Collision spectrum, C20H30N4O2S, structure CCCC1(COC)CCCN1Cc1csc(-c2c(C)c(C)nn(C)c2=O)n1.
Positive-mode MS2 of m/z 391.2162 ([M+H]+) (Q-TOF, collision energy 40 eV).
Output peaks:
164.0825 0.22, 203.0282 0.03, 206.0753 0.06, 234.0702 1.00
